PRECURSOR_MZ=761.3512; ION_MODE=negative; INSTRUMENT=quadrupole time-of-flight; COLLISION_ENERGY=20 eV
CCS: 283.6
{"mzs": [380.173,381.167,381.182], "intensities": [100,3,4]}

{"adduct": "[2M-H]-", "formula": "C20H23N5O3", "fragments": "380.173 C20H22N5O3-"}
